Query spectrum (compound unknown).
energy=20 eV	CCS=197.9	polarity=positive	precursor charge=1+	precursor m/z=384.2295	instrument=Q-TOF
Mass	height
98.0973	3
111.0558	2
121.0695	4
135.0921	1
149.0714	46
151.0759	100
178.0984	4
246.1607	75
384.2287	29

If [M+H]+ is correct, the neutral compound is 384.2295 - 1.0073 = 383.2222 Da.
Within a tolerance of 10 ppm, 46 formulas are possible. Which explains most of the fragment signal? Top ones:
C15H29N9OS +1.7 ppm, 100%
C22H29N3O3 +3.5 ppm, 98%
C19H33N3O3S -5.3 ppm, 100%
C17H30ClN7O +5.7 ppm, 100%
Equal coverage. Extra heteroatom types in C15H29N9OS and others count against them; C22H29N3O3 stands (+3.5 ppm, RDBE 10).
How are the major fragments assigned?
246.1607 C14H20N3O+, loss of C8H10O2
178.0984 C9H12N3O+, loss of C13H18O2
151.0759 C9H11O2+, loss of C13H19N3O
149.0714 C8H9N2O+, loss of C14H21NO2
98.0973 C6H12N+, loss of C16H18N2O3
Fragment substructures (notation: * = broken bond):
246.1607 *CN(CC1CCC1)C(=O)C1CC1c1cnn(C)c1
151.0759 *Cc1ccc(OC)cc1OC
149.0714 *C(=O)C1CC1c1cnn(C)c1
98.0973 *CN(*)CC1CCC1
So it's COc1ccc(CN(CC2CCC2)C(=O)C2CC2c2cnn(C)c2)c(OC)c1, which fits C22H29N3O3.
